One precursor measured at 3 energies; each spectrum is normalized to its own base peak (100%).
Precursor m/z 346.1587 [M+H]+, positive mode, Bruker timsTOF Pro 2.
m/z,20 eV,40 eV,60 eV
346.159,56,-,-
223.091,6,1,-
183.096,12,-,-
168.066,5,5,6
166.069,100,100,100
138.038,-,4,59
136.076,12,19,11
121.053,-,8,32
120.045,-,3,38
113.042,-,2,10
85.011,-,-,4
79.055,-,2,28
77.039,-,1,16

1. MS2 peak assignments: 183.096 C9H15N2S+, 166.069 C9H12NS+, 138.038 C7H8NS+, 136.076 C8H10NO+, 121.053 C7H7NO+, 120.045 C7H6NO+, 79.055 C6H7+, 77.039 C6H5+
2. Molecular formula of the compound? C18H23N3O2S
3. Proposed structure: COc1ccccc1NCC(=O)NC(C)c1nc2c(s1)CCCC2
4. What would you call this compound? 2-[(2-methoxyphenyl)amino]-N-[1-(4,5,6,7-tetrahydro-1,3-benzothiazol-2-yl)ethyl]acetamide
